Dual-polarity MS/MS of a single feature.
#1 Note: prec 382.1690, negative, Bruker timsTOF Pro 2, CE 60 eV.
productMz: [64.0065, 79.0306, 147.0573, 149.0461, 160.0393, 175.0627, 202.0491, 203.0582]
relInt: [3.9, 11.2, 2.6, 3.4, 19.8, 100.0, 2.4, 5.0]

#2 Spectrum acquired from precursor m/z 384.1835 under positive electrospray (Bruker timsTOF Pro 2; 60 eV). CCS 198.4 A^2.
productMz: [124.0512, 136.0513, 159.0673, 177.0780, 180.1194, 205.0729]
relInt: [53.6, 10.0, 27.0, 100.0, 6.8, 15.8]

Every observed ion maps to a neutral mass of 383.1763 from 382.1690 as [M-H]-; 383.1762 from 384.1835 as [M+H]+.
1. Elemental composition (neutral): C20H22FN5O2
2. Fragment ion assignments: from the [M+H]+ precursor, 205.0729 C9H9N4O2+; 180.1194 C11H15FN+
3. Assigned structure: Cn1ncc2c(=O)[nH]c(CCC(=O)N3CCC(c4ccc(F)cc4)CC3)nc21
